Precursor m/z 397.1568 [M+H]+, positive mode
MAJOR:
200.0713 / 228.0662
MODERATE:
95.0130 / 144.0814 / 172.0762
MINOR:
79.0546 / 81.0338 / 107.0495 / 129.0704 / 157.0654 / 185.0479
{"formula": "C22H21FN2O4", "fragments": "172.0762 C11H10NO+, 107.0495 C7H7O+, 95.0130 C5H3O2+", "groups": "amide; benzene ring; furan; aryl fluoride", "smiles": "CCCOc1cc(F)ccc1NC(=O)c1ccc(C)c(NC(=O)c2ccco2)c1", "instrument": "Bruker timsTOF Pro 2", "collision_energy": "40 eV", "ccs": "198.9"}
